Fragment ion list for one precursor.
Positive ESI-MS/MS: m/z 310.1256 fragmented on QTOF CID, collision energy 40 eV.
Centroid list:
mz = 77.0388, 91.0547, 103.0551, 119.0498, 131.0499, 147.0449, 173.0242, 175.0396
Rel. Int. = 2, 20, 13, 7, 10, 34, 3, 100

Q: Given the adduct [M+H]+, what is the neutral mass? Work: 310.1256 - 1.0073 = 309.1183 Da.
33 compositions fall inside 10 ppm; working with C16H17F2NO3 (+2.2 ppm; RDBE 8).
Formulas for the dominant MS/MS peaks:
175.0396 C10H7O3+, loss of C6H11F2N
91.0547 C7H7+, loss of C9H11F2NO3
Likely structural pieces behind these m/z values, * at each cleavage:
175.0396 *Cc1c(C(=O)O)oc2ccccc12
Which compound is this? 3-{[cyclobutyl(2,2-difluoroethyl)amino]methyl}-1-benzofuran-2-carboxylic acid, C16H17F2NO3, SMILES O=C(O)c1oc2ccccc2c1CN(CC(F)F)C1CCC1.
